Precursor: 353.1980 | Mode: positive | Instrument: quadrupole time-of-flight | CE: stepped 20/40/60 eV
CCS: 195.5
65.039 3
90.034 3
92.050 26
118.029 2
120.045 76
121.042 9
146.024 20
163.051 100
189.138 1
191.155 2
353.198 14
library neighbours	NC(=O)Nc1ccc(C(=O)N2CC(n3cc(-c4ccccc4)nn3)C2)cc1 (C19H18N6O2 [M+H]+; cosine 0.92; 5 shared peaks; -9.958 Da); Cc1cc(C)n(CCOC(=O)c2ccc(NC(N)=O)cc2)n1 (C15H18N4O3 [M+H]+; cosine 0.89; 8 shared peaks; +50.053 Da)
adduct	[M+H]+
formula	C20H24N4O2
precursor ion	C20H25N4O2+
smiles	Cc1cccc(N2CCN(C(=O)c3ccc(NC(N)=O)cc3)CC2)c1C
name	{4-[4-(2,3-dimethylphenyl)piperazine-1-carbonyl]phenyl}urea
